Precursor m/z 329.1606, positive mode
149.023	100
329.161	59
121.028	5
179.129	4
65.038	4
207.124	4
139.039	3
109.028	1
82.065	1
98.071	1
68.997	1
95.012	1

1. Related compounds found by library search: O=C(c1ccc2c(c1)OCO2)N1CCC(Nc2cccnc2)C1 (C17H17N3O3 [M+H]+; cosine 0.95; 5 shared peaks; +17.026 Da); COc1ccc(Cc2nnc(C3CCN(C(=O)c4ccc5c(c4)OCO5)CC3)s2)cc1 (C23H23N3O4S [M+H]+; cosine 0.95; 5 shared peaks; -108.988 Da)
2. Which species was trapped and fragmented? [M+H]+
3. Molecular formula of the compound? C17H20N4O3
4. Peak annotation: 207.124 C10H15N4O+, 179.129 C9H15N4+, 149.023 C8H5O3+, 121.028 C7H5O2+, 65.038 C5H5+
5. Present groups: amide, benzene ring, piperidine
6. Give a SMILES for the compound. CCn1cnnc1C1CCN(C(=O)c2ccc3c(c2)OCO3)CC1
7. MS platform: Orbitrap ID-X
8. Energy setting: NCE 20/30/60 merged
